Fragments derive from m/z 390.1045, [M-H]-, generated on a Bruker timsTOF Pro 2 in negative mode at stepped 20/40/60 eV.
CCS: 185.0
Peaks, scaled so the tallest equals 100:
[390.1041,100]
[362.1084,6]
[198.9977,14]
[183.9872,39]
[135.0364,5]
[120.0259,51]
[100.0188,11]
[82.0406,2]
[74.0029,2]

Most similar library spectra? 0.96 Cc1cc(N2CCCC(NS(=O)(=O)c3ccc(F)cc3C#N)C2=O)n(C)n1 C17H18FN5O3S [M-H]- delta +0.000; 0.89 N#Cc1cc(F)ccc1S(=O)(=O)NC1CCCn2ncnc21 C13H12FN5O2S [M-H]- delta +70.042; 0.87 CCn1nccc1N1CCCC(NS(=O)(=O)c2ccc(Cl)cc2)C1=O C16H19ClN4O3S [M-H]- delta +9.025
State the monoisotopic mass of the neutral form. 391.1114
Formula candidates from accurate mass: C17H18FN5O3S (+0.9 ppm), C10H24ClFN7O2PS (-1.2 ppm), C14H28Cl2FN3S2 (+8.2 ppm); 142 CHNOPSFCl formulas within 10 ppm
Molecular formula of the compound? C17H18FN5O3S
Assign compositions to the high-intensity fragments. 362.1084 C16H17FN5O2S-; 183.9872 C7H3FNO2S-; 120.0259 C7H3FN-; 100.0188 C7H2N-
Annotated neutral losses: CO (carbon monoxide) to 362.1084
Contained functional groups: lactam, nitrile, sulfonamide, benzene ring, pyrazole, aryl fluoride
Elucidated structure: CCn1nccc1N1CCCC(NS(=O)(=O)c2ccc(F)cc2C#N)C1=O
